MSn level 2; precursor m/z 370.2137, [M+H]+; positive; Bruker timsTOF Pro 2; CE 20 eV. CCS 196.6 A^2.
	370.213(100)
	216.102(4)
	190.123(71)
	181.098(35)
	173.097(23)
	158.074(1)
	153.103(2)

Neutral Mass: 369.2052
Candidate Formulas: C11H25F6N7 (-3.1 ppm), C21H27N3O3 (+3.2 ppm), C18H31ClF3NO (+4.9 ppm), C14H32FN5OS2 (+8.6 ppm), C15H32FN3O4S (-9.0 ppm); 44 CHNOPSFCl formulas within 10 ppm
Formula: C21H27N3O3
Smiles: COc1ccc2c(c1)C1(CC1)CN(C(=O)NC1CC3CCCCN3C1=O)C2
